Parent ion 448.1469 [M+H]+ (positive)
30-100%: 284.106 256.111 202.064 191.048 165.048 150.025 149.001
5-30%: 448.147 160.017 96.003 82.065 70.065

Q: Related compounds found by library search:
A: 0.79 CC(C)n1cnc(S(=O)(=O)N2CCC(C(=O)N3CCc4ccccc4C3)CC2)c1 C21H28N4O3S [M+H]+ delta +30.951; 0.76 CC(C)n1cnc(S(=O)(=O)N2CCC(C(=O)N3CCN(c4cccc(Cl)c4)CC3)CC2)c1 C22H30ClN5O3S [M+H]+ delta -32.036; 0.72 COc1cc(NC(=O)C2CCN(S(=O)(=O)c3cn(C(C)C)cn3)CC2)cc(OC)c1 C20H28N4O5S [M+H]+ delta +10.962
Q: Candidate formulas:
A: C16H21F3N7O3P (+0.1 ppm), C20H25N5O3S2 (-0.6 ppm), C12H27ClFN9O2S2 (-1.2 ppm), C11H24F2N9O4PS (+4.2 ppm), C20H22FN5O4S (+4.4 ppm); 120 CHNOPSFCl formulas within 5 ppm
Q: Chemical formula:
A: C20H25N5O3S2
Q: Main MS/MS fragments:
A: 284.106 C12H18N3O3S+, 256.111 C11H18N3O2S+, 202.064 C7H12N3O2S+, 191.048 C6H11N2O3S+, 165.048 C8H9N2S+, 160.017 C4H6N3O2S+, 150.025 C7H6N2S+, 82.065 C5H8N+
Q: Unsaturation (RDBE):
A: 11
Q: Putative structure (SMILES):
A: c12ccc(C)cc1sc(NC(=O)C1CCN(S(=O)(=O)c3cn(C(C)C)cn3)CC1)n2
Q: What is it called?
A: N-(6-METHYL-1,3-BENZOTHIAZOL-2-YL)-1-{[1-(PROPAN-2-YL)-1H-IMIDAZOL-4-YL]SULFONYL}PIPERIDINE-4-CARBOXAMIDE
Q: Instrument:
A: Orbitrap ID-X, MSn scans merged into one pseudo-MS2
Q: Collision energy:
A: stepped or merged NCE 20/30/40/60
